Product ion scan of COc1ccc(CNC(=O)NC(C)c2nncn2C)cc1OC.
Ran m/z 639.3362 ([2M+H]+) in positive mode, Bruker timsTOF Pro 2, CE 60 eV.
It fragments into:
84.056, 55.0 (C3H6N3+) / 110.072, 10.3 (C5H8N3+) / 127.099, 31.4 (C5H11N4+)
151.076, 100.0 (C9H11O2+) / 153.078, 36.8 (C6H9N4O+)
CCS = 236.5
